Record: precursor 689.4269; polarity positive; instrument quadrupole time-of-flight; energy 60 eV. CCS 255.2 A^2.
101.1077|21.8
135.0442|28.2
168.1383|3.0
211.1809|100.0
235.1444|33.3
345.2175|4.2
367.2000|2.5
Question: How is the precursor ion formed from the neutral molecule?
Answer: [2M+H]+
Question: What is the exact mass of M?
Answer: 344.2100
Question: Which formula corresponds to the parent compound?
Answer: C20H28N2O3
Question: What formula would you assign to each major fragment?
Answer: 345.2175 C20H29N2O3+, 235.1444 C13H19N2O2+, 211.1809 C12H23N2O+, 135.0442 C8H7O2+, 101.1077 C5H13N2+
Question: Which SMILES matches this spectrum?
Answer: Cc1ccc(O)c(C(=O)N2CCCN(C(=O)CC3CCCC3)CC2)c1
Question: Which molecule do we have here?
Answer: 2-cyclopentyl-1-[4-(2-hydroxy-5-methylbenzoyl)-1,4-diazepan-1-yl]ethan-1-one
